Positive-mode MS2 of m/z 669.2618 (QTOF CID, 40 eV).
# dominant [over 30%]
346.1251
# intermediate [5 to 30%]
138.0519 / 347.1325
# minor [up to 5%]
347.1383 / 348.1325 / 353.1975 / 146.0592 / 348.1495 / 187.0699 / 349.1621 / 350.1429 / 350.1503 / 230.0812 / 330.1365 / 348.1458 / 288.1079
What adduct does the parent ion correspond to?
[2M+Na]+
Theoretical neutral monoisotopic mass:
323.1369
Formula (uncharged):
C16H21NO6
IHD?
7
Functional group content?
carboxylic acid, amide, methoxy, benzene ring
SMILES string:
COc1ccc(C(CC(=O)O)NC(=O)C2CCCO2)cc1OC
